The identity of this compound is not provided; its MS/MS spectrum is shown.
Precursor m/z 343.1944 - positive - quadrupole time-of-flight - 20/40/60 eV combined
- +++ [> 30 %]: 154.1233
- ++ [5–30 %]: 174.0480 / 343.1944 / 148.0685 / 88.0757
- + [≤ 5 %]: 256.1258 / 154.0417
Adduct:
[M+H]+
Write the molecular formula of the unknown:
C16H24F2N4O2
Write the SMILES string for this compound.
O=C(CC1(N2CCOCC2)CCCC1)Nc1ccn(CC(F)F)n1
